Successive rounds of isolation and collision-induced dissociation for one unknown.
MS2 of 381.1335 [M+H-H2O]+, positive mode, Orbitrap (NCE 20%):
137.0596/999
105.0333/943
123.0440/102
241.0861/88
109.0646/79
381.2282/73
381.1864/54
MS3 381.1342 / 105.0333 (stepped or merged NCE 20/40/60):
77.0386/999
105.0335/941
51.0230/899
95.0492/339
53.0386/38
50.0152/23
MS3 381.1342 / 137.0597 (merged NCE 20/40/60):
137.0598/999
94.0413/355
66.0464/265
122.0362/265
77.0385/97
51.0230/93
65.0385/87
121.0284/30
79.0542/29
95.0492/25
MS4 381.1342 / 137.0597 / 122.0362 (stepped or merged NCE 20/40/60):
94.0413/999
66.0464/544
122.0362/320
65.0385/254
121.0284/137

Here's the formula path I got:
C22H21O6+, minus C15H16O5 gives C7H5O+
C22H21O6+, minus C14H12O4 gives C8H9O2+, minus CH3 gives C7H6O2+
FORMULA	C22H22O7
SMILES	COC1C=C(COC(=O)c2ccccc2)C(O)C(OC(=O)c2ccccc2)C1O
